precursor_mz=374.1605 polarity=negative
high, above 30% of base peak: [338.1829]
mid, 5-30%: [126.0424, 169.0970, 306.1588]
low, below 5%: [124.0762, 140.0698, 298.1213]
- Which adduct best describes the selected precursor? [M+Cl]-
- What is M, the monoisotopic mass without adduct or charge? 339.1907
- Which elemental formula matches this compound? C15H25N5O4
- Assign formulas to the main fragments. 338.1829 C15H24N5O4-, 169.0970 C8H13N2O2-
- Structure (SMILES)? CCNC(=O)C(NC(=O)c1cn(C2COCC2OC)nn1)C(C)C
- Identify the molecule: (2S)-N-ethyl-2-({1-[(3R,4S)-4-methoxyoxolan-3-yl]-1H-1,2,3-triazol-4-yl}formamido)-3-methylbutanamide
- Instrument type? Bruker timsTOF Pro 2
- Collision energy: stepped 20/40/60 eV
- Collision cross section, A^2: 188.0
